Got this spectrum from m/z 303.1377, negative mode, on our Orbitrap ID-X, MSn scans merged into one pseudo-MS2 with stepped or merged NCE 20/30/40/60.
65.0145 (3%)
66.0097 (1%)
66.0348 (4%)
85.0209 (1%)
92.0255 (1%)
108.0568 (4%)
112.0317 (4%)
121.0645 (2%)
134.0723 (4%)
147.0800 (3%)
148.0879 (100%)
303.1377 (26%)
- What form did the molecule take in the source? [M-H]-
- Which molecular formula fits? C14H17FN6O
- Deduce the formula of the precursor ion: C14H16FN6O-
- Give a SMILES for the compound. C1CC1c1n[nH]c(C2CCC(CNc3ncc(F)cn3)O2)n1
